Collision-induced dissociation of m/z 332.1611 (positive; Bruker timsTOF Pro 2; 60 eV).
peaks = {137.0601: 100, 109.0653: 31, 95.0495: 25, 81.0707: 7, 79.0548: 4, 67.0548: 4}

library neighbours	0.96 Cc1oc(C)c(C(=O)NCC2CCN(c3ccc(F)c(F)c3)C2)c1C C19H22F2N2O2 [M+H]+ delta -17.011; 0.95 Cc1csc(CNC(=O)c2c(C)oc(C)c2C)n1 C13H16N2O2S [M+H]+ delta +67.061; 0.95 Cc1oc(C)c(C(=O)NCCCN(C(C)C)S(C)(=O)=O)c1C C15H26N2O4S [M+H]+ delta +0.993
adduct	[M+H]+
neutral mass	331.1532
formula	C17H21N3O4
rdbe	9
groups	carboxylic acid; amide; piperidine; furan; pyrazole
smiles	Cc1oc(C)c(C(=O)N2CCCCC2c2[nH]ncc2C(=O)O)c1C
